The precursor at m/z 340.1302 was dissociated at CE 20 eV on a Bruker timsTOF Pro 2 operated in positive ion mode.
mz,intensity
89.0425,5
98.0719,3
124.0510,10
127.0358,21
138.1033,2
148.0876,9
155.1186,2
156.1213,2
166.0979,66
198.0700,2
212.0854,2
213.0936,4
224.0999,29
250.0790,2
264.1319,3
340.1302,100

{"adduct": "[M+H]+", "neutral_mass": "339.1217", "formula": "C16H19F2N3OS", "precursor_ion": "C16H20F2N3OS+", "smiles": "CCC(SC)C(=O)Nc1c(C)cnn1Cc1cc(F)ccc1F", "name": "N-{1-[(2,5-difluorophenyl)methyl]-4-methyl-1H-pyrazol-5-yl}-2-(methylsulfanyl)butanamide"}
